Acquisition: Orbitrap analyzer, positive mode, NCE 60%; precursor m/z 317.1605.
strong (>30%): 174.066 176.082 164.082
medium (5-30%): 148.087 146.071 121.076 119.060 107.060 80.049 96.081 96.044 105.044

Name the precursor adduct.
[M+H]+
What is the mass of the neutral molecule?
316.1535
Parent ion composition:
C16H21N4O3+
How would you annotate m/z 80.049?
C5H6N+
The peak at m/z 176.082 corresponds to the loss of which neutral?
C7H11NO2
Anyone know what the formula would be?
C16H20N4O3
Detected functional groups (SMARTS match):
carboxylic acid; amide; pyridine; piperidine; pyrazole
Candidate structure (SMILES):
Cc1nn(C)c2ncc(C(=O)N3CCCC(CC(=O)O)C3)cc12
